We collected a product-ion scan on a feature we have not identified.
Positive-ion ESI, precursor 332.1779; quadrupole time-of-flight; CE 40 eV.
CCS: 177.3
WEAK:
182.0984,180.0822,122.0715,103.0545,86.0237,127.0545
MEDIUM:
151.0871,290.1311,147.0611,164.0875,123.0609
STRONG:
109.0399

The [M+H]+ assignment implies a neutral mass of 332.1779 - 1.0073 = 331.1706 Da.
Mass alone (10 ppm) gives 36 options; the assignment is C18H22FN3O2, error +3.1 ppm, RDBE 9.
Key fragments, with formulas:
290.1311 C15H17FN3O2+, loss of propene (C3H6)
164.0875 C10H11FN+, loss of C8H12N2O2
151.0871 C8H11N2O+, loss of C10H12FNO
147.0611 C10H8F+, loss of C8H15N3O2
109.0399 C5H5N2O+, loss of C13H18FNO
Explained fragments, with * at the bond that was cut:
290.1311 *n1ncc(C(=O)N2CC(O)CC2c2cccc(F)c2)c1C
164.0875 *C1CC(c2cccc(F)c2)N(*)C1
151.0871 *C(=O)c1cnn(C(C)C)c1C
109.0399 *C(=O)c1cnn(*)c1C
Assigned: 5-(3-fluorophenyl)-1-[5-methyl-1-(propan-2-yl)-1H-pyrazole-4-carbonyl]pyrrolidin-3-ol / C18H22FN3O2 / c1(F)cccc(C2CC(O)CN2C(=O)c2cnn(C(C)C)c2C)c1
